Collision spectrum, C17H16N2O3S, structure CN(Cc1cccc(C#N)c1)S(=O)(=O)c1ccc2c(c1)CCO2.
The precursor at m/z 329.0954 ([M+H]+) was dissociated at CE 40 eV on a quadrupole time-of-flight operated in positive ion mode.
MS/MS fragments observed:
Abundant (over 30%): [116.050, 119.050, 135.045]
Less abundant (5 to 30%): [91.054, 183.012]
Low abundance (up to 5%): [89.039, 107.049, 133.065, 147.056, 234.093, 235.100]
Collision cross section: 171.6
